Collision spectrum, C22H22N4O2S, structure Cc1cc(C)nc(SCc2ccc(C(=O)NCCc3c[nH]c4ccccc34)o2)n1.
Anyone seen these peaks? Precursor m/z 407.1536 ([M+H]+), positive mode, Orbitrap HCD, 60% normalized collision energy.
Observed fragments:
big peaks (30-100%): 81.0334, 124.0393, 130.0651, 141.0481, 144.0808, 185.0710, 194.0965, 210.0916 | mid-size peaks (5-30%): 55.0179, 79.0178, 83.0490, 96.0443, 109.0283, 143.0730, 157.0760, 167.0603, 180.0811, 182.0967, 207.0682, 222.0917
